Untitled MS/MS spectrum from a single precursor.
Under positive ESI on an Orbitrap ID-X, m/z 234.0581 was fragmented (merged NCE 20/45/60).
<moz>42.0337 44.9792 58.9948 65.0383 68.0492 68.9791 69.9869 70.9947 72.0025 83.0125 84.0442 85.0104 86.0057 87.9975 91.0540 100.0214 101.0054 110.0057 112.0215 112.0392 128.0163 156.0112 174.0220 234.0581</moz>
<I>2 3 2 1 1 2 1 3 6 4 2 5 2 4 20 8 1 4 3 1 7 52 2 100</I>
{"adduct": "[M+H]+", "neutral_mass": "233.0510", "precursor_ion": "C12H12NO2S+", "fragments": "156.0112 C6H6NO2S+; 128.0163 C5H6NOS+; 110.0057 C5H4NS+; 100.0214 C4H6NS+; 91.0540 C7H7+", "neutral_losses": "C6H6 (benzene) to 156.0112", "diagnostic_ions": "91.0540 = benzyl/tropylium", "formula": "C12H11NO2S", "rdbe": "8", "groups": "carboxylic acid, benzene ring, thiazole", "smiles": "Cc1nc(Cc2ccccc2)sc1C(=O)O"}
